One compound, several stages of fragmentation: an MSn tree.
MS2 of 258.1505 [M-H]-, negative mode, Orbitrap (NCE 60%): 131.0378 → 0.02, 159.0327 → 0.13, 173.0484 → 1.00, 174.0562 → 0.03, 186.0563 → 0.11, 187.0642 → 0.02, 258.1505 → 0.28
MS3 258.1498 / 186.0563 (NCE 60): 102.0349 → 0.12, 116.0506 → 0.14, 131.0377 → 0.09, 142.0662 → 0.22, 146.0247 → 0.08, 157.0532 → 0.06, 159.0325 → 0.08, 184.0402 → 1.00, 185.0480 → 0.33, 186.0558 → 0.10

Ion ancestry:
C16H20NO2-, minus C5H12 gives C11H8NO2-
Formula: C16H21NO2
Smiles: CCCCCCCc1[nH]c2ccccc2c(=O)c1O
Name: 2-HEPTYL-3-HYDROXY-4-QUINOLONE
Main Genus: Pseudomonas
